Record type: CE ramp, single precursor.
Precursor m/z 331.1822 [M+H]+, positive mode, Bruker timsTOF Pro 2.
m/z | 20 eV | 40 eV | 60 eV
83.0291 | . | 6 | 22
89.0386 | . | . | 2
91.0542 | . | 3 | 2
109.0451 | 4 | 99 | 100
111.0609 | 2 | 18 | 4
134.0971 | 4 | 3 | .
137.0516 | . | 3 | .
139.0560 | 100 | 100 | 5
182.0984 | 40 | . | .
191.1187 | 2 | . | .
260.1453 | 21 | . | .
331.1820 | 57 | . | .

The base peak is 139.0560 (C8H8FO+) when the collision energy is low and 109.0451 (C7H6F+) when it is high.
Q: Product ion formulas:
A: 182.0984 C10H13FNO+, 139.0560 C8H8FO+, 111.0609 C7H8F+, 109.0451 C7H6F+, 83.0291 C5H4F+
Q: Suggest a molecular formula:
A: C19H23FN2O2
Q: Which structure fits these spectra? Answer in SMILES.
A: COc1ccc(F)cc1CN(C)CC(=O)Nc1cccc(C)c1C
